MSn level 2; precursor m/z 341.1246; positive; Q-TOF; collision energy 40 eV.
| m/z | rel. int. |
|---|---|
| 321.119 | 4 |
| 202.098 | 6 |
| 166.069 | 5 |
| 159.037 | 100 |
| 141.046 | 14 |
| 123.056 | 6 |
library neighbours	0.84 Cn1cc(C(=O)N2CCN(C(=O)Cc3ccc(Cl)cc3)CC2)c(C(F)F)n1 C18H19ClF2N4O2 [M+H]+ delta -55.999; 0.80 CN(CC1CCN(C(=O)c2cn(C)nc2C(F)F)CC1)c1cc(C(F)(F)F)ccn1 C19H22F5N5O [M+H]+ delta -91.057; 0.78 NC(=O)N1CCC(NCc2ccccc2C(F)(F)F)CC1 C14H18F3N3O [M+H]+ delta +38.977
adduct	[M+H]+
formula	C15H18F2N4OS
precursor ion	C15H19F2N4OS+
fragments	321.119 C15H18FN4OS+; 202.098 C11H12N3O+; 166.069 C9H12NS+; 159.037 C6H5F2N2O+; 141.046 C6H6FN2O+; 123.056 C6H7N2O+
neutral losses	FH (hydrogen fluoride) to 321.119
name	1-[5-(difluoromethyl)-1-methyl-1H-pyrazole-4-carbonyl]-4-(5-methyl-1,3-thiazol-2-yl)piperidine
smiles	Cc1cnc(C2CCN(C(=O)c3cnn(C)c3C(F)F)CC2)s1
